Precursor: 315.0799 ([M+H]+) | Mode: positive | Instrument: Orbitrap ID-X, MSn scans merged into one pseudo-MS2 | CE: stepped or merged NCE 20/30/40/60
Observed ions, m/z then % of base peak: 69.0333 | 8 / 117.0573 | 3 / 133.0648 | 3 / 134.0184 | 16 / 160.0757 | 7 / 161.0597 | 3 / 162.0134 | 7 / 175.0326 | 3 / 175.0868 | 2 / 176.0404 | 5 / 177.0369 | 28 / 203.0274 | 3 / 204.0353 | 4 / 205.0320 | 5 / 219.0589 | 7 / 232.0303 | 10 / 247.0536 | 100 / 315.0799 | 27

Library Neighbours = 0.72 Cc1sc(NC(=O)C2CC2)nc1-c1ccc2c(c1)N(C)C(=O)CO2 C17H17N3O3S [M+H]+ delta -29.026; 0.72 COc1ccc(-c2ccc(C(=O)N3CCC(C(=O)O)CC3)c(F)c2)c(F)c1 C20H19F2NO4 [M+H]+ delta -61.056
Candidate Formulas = C16H14N2O3S (+0.4 ppm), C15H16ClFO4 (+1.6 ppm), C11H21Cl2N2O2P (+2.7 ppm); 36 CHNOPSFCl formulas within 5 ppm
Formula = C16H14N2O3S
Smiles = COc1ccc2oc(-c3csc(NC(=O)C4CC4)n3)cc2c1
